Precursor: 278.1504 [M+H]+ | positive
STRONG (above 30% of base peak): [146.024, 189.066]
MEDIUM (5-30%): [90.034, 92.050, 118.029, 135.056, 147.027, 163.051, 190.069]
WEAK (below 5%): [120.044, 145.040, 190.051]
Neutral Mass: 277.1426
Formula: C14H19N3O3
Smiles: CC1(C)COCCN1C(=O)c1cccc(NC(N)=O)c1
Instrument: Bruker timsTOF Pro 2
Collision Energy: 40 eV
Ccs: 164.0
